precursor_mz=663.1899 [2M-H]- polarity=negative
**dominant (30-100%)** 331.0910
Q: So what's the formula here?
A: C14H15F3N2O4
Q: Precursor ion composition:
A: C28H29F6N4O8-
Q: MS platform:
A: Bruker timsTOF Pro 2
Q: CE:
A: 20 eV
Q: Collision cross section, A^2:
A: 247.9
